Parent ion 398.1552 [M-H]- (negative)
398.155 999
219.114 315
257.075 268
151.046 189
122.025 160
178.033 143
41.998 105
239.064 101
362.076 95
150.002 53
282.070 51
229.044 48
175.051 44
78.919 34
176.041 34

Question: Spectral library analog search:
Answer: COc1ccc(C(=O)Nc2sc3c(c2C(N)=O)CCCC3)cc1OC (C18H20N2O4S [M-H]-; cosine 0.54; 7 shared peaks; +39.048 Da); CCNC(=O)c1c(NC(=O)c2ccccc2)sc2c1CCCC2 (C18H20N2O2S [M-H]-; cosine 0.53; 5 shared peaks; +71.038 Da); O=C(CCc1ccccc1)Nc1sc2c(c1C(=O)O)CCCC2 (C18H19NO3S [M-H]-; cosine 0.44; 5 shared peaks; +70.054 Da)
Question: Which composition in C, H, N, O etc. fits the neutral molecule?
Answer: C21H25N3O3S
Question: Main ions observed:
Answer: 257.075 C14H13N2OS-, 239.064 C14H11N2S-, 178.033 C9H8NOS-, 151.046 C8H9NS-, 41.998 CNO-
Question: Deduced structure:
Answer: O=C(Nc1sc2c(c1C(=O)NC1CCC(O)CC1)CCCC2)c1cccnc1
Question: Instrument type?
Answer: Orbitrap ID-X
Question: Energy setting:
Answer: stepped or merged NCE 20/45/60
